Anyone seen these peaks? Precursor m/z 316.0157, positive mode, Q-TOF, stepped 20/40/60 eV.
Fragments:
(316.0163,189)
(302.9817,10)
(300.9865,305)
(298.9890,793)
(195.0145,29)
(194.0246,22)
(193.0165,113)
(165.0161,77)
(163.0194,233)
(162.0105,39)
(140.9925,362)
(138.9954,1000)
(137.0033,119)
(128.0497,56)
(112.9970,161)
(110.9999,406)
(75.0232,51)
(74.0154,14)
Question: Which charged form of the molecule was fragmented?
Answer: [M+H]+
Question: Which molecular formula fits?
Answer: C11H10ClN3O4S
Question: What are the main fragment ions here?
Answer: 298.9890 C11H8ClN2O4S+; 193.0165 C9H6ClN2O+; 110.9999 C6H4Cl+; 75.0232 C6H3+
Question: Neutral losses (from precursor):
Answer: H3N (ammonia) to 298.9890
Question: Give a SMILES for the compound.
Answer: NC(=O)CS(=O)(=O)Cc1noc(-c2ccc(Cl)cc2)n1
